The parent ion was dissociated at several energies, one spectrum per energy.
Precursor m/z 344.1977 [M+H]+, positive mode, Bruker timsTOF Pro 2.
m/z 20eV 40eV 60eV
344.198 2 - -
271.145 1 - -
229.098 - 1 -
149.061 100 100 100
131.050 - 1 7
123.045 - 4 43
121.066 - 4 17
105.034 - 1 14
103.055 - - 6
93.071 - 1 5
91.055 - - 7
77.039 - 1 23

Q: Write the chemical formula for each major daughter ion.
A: 149.061 C9H9O2+; 123.045 C7H7O2+; 121.066 C8H9O+; 105.034 C7H5O+; 77.039 C6H5+
Q: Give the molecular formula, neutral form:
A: C19H25N3O3
Q: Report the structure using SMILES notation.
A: CC(C)n1nccc1C1OCCC1NCc1ccc2c(c1)OCCO2
